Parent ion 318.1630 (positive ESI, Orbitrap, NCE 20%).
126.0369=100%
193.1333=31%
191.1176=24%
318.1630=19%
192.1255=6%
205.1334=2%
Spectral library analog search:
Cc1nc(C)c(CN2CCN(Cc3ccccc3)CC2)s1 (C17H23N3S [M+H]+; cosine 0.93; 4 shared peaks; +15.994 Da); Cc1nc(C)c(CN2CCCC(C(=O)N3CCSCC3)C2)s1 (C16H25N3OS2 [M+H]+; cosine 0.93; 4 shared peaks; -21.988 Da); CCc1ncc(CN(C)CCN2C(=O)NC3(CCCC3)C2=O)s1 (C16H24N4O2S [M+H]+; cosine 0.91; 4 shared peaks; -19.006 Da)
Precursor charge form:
[M+H]+
Formulas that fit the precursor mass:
C17H23N3OS (-1.4 ppm), C19H24ClNO (+3.4 ppm), C18H24NO2P (+4.0 ppm); 14 CHNOPSFCl formulas within 5 ppm
What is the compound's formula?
C17H23N3OS
Deduced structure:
COc1ccccc1N1CCN(Cc2sc(C)nc2C)CC1
